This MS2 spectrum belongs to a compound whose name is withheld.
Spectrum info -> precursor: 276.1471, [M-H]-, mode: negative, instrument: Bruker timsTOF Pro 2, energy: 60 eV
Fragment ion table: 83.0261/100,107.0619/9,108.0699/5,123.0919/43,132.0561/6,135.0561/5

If [M-H]- is correct, the neutral compound is 276.1471 + 1.0073 = 277.1544 Da.
A 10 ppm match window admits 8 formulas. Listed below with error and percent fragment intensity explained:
C13H19N5O2 +1.8 ppm, 100%
C10H20FN5O3 -2.3 ppm, 93%
C11H24N3O3P -4.2 ppm, 93%
C12H24ClN3O2 -4.8 ppm, 88%
Note: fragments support C13H19N5O2 best. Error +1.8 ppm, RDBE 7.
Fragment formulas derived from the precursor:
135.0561 C7H7N2O-, loss of C6H11N3O
132.0561 C7H6N3-, loss of C6H12N2O2
123.0919 C7H11N2-, loss of C6H7N3O2
108.0699 C6H8N2-, loss of C7H10N3O2
107.0619 C6H7N2-, loss of C7H11N3O2
83.0261 C3H3N2O-, loss of C10H15N3O
The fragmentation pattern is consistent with Cc1nc(C(C)NC(=O)c2c[nH]nc2C(C)(C)C)no1, formula C13H19N5O2.
